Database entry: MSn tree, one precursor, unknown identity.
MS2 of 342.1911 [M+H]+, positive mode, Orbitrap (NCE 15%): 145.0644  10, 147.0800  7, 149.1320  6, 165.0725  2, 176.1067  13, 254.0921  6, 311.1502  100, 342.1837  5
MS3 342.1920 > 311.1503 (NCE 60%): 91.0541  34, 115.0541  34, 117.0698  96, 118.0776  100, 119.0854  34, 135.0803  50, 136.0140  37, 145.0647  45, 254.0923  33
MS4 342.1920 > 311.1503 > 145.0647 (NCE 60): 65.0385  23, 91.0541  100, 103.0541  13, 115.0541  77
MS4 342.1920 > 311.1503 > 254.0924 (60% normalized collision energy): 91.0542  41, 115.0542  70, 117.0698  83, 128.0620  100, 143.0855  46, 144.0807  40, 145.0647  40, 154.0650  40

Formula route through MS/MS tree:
C18H24N5O2+ -(CH5N)-> C17H19N4O2+ -(C7H10N4O)-> C10H9O+
C18H24N5O2+ -(CH5N)-> C17H19N4O2+ -(C3H7N)-> C14H12N3O2+
Formula	C18H23N5O2
Smiles	c1(C(=O)NC2CC2)[nH]ncc1NC(=O)c1cc(C)c(CNC)c(C)c1
